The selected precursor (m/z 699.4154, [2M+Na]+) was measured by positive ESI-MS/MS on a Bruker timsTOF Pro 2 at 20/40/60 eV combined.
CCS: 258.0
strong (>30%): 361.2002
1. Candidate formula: C20H26N4O
